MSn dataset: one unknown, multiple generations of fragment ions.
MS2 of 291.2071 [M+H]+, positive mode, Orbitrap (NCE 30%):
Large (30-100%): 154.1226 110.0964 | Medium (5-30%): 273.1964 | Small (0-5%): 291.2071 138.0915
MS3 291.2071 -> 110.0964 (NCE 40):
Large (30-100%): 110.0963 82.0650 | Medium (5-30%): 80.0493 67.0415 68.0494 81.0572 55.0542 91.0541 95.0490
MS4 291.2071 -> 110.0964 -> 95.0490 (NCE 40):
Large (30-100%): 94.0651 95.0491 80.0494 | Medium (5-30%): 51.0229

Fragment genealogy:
C17H27N2O2+ -(C10H15NO2)-> C7H12N+
Formula: C17H26N2O2
Smiles: N(C(=O)CC(C)C1CCCNC1)c1cc(CC)ccc1O
